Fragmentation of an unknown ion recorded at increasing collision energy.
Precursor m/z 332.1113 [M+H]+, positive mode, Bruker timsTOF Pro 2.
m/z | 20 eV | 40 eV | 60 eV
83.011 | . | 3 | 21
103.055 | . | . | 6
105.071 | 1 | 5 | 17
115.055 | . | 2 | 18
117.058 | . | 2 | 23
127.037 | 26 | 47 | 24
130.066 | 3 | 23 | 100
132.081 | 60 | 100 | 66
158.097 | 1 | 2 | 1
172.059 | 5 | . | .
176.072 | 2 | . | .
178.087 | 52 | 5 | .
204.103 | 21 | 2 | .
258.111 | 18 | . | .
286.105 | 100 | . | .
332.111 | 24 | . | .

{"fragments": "286.105 C14H15F3NO2+, 258.111 C13H15F3NO+, 178.087 C10H12NO2+, 127.037 C4H6F3O+, 115.055 C9H7+, 83.011 C2H2F3+", "formula": "C15H16F3NO4", "smiles": "CC(OCC(F)(F)F)C(=O)N1Cc2ccccc2CC1C(=O)O"}
